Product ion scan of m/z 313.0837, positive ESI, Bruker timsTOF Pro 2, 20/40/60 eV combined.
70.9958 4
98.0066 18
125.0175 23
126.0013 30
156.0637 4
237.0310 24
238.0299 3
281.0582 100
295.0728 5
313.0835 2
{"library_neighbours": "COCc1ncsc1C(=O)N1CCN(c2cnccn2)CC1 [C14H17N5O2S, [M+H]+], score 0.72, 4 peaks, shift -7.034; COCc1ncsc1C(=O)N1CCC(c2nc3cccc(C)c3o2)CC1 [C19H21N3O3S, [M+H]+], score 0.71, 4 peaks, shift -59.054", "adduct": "[M+H]+", "neutral_mass": "312.0755", "candidate_formulas": "C8H16F4N2O4S (-0.9 ppm), C11H15F3N2O3S (+2.8 ppm), C9H17F4O5P (+4.6 ppm); 66 CHNOPSFCl formulas within 10 ppm", "formula": "C11H15F3N2O3S", "fragments": "295.0728 C11H14F3N2O2S+; 281.0582 C10H12F3N2O2S+; 237.0310 C8H8F3N2OS+; 156.0637 C5H9F3NO+; 126.0013 C5H4NOS+", "neutral_losses": "H2O (water) to 295.0728, CH4O (methanol) to 281.0582", "rdbe": "4", "groups": "amide; alcohol; methoxy; trifluoromethyl", "smiles": "s1nc(C(=O)N(CCOC)CC(O)C(F)(F)F)cc1C"}
